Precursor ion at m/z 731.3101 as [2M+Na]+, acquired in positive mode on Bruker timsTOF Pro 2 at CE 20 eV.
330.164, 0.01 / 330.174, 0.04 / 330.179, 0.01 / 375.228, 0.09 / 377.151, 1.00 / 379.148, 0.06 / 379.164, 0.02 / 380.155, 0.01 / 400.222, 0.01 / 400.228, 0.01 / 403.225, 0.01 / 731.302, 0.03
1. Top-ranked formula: C17H26N2O4S
2. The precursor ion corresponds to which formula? C34H52N4NaO8S2+
3. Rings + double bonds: 6
